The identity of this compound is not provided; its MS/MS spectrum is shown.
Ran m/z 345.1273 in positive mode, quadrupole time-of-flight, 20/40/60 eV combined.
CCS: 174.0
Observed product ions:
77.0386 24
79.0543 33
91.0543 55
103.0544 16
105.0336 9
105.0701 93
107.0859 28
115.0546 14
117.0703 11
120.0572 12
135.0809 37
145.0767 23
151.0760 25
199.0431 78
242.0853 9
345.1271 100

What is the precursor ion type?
[M+H]+
Assigned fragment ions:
199.0431 C9H11O3S+, 145.0767 C9H9N2+, 135.0809 C9H11O+, 107.0859 C8H11+, 105.0701 C8H9+, 91.0543 C7H7+, 79.0543 C6H7+, 77.0386 C6H5+
Give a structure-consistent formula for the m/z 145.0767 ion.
C9H9N2+
Any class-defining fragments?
77.0386 = phenyl
Write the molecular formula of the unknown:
C18H20N2O3S
Chemical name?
1-(4-methoxy-2,3-dimethylbenzenesulfonyl)-2-phenyl-4,5-dihydro-1H-imidazole
Compound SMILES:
COc1ccc(S(=O)(=O)N2CCN=C2c2ccccc2)c(C)c1C
